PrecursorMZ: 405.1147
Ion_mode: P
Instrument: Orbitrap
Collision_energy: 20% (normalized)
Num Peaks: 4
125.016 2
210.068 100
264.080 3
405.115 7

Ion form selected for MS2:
[M+H]+
Which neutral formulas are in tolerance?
C19H21ClN4O2S (+0.1 ppm), C17H17FN6O3S (+1.8 ppm), C13H23Cl2F5N2O2 (+4.3 ppm), C20H22ClN2O3P (+4.4 ppm); 105 CHNOPSFCl formulas within 5 ppm
Predicted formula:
C19H21ClN4O2S
Note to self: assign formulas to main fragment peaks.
210.068 C11H13ClNO+
Which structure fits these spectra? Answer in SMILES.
O=C(CCCSc1ccc(NC(=O)C2CC2)nn1)NCc1ccccc1Cl
